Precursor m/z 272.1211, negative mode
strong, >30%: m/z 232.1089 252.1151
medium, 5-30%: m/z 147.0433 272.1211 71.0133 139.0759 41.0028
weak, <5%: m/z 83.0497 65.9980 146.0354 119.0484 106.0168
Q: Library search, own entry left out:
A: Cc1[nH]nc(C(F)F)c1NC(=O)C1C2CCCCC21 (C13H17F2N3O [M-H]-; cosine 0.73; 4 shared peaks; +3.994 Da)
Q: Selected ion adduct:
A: [M-H]-
Q: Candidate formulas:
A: C17H20ClN (-0.2 ppm), C12H17F2N3O2 (-1.9 ppm), C15H16FN3O (+2.3 ppm), C13H21FNO2P (-3.7 ppm); 7 CHNOPSFCl formulas within 5 ppm
Q: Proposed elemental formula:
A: C12H17F2N3O2
Q: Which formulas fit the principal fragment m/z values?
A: 252.1151 C12H15FN3O2-, 232.1089 C12H14N3O2-, 147.0433 C7H5N3O-, 83.0497 C5H7O-, 41.0028 C2HO-
Q: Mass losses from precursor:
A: FH (hydrogen fluoride) to 252.1151
Q: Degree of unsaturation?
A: 5
Q: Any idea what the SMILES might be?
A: Cc1[nH]nc(C(F)F)c1NC(=O)CC1CCOCC1
Q: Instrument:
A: Orbitrap ID-X
Q: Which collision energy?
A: NCE 15/20/60 merged
